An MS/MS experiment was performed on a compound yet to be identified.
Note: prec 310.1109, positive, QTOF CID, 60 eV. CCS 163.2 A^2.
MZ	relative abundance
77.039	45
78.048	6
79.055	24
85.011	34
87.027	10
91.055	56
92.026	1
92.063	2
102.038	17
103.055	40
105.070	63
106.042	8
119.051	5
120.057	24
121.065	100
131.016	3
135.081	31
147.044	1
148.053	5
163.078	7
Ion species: [M+H]+. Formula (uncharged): C15H19NO4S. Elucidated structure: COc1cccc(CCC(=O)NC2(C(=O)O)CCSC2)c1.
